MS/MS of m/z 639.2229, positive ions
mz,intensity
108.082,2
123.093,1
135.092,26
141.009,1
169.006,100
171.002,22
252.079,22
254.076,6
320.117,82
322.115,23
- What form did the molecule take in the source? [2M+H]+
- Give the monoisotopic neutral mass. 319.1088
- Identify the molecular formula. C16H18ClN3O2
- Which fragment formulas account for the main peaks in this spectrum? 252.079 C13H15ClNO2+, 169.006 C8H6ClO2+, 135.092 C8H11N2+
- Functional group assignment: amide, methoxy, benzene ring, piperidine, pyrazole, aryl chloride
- Assigned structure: COc1cc(C(=O)N2CCCCC2c2cn[nH]c2)ccc1Cl
- MS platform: Bruker timsTOF Pro 2
- Energy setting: stepped 20/40/60 eV
- CCS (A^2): 244.4
